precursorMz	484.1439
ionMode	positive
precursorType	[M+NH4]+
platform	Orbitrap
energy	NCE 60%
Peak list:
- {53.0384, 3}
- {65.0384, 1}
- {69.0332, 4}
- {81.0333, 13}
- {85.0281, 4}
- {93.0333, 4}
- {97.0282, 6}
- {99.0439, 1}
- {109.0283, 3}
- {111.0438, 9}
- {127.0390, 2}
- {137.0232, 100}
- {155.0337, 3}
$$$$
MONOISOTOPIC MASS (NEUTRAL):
466.1111
What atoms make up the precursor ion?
C21H26NO12+
Assign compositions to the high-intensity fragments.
137.0232 C7H5O3+; 111.0438 C6H7O2+; 97.0282 C5H5O2+; 81.0333 C5H5O+; 69.0332 C4H5O+
Which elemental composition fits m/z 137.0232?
C7H5O3+
What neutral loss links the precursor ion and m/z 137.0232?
C14H21NO9
Elemental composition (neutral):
C21H22O12
Degree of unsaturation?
11
Based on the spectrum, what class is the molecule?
Hydrolyzable tannins
List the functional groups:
carboxylic acid; ester; phenol; alcohol; methoxy; glycoside; benzene ring
Give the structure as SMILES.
COc1cc(C(=O)O)ccc1OC1OC(COC(=O)c2ccc(O)c(O)c2)C(O)C(O)C1O
